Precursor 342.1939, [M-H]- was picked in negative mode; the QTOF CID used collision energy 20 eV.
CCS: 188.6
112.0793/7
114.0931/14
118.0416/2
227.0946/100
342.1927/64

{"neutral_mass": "343.2008", "formula": "C18H25N5O2", "precursor_ion": "C18H24N5O2-", "smiles": "CC(O)C1CCN(C(=O)NC2CCN(c3ccc(C#N)cn3)CC2)C1"}
